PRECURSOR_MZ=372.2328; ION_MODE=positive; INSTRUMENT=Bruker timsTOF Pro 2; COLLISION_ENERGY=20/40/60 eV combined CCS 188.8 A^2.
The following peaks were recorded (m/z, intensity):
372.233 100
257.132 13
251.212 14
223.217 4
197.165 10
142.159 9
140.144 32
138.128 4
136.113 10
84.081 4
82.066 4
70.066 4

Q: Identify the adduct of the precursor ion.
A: [M+H]+
Q: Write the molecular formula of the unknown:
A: C18H33N3O3S
Q: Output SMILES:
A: CC(C)(C)CN1CCCC(N2CCC(N3CCCS3(=O)=O)CC2)C1=O
